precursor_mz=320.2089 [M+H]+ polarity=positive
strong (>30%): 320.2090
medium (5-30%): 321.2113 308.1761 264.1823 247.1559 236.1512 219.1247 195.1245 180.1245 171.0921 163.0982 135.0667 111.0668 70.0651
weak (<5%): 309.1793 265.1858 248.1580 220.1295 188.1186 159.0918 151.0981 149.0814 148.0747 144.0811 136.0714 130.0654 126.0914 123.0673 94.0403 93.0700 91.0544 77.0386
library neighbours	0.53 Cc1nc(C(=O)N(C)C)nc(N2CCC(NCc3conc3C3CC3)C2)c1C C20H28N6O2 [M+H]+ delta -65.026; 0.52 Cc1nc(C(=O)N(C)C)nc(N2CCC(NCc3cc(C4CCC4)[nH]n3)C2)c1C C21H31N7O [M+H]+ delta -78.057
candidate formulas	C13H26FN5O3 (-1.1 ppm), C16H25N5O2 (+2.5 ppm), C14H30N3O3P (-2.7 ppm); 11 CHNOPSFCl formulas within 10 ppm
formula	C16H25N5O2
fragments	264.1823 C13H22N5O+; 247.1559 C13H19N4O+; 236.1512 C11H18N5O+; 219.1247 C11H15N4O+; 180.1245 C8H14N5+; 163.0982 C8H11N4+; 135.0667 C6H7N4+; 111.0668 C4H7N4+
diagnostic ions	70.0651 = pyrrolinium (proline/pyrrolidine immonium)
smiles	CCC(=O)N1CCC(Nc2nccc(NC3CCCOC3)n2)C1
name	1-[3-({4-[(oxan-3-yl)amino]pyrimidin-2-yl}amino)pyrrolidin-1-yl]propan-1-one
instrument	Bruker timsTOF Pro 2
collision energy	20/40/60 eV combined
ccs	182.2
